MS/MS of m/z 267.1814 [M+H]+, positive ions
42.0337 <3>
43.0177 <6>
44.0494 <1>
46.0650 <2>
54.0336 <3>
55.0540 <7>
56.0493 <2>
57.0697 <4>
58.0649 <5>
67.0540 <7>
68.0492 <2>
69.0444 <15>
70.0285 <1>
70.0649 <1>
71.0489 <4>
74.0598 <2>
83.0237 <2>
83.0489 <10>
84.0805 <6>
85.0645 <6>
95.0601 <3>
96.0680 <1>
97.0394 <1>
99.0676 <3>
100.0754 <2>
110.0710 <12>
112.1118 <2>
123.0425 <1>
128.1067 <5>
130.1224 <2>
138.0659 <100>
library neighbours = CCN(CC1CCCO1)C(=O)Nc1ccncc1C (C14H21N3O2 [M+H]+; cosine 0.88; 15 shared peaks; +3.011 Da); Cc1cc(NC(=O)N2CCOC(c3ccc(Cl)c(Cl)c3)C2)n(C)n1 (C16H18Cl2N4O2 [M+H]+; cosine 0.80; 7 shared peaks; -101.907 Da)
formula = C13H22N4O2
fragments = 138.0659 C6H8N3O+; 110.0710 C5H8N3+; 69.0444 C3H5N2+
smiles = CCN(CC1CCCO1)C(=O)Nc1cc(C)nn1C
instrument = Orbitrap ID-X
collision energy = 60% (normalized)
